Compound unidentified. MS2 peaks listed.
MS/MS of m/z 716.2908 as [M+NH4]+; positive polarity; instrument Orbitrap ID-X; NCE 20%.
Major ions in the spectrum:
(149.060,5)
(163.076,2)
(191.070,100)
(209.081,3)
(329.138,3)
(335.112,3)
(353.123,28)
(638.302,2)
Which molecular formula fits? C36H42O14. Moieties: ester, ketone, phenol, alcohol, methoxy, glycoside, benzene ring. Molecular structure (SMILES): COc1ccc(C=CC(=O)OCC2OC(OC(CCc3ccc(O)c(O)c3)CC(=O)CCc3ccc(O)c(O)c3)C(O)C(O)C2O)cc1OC.
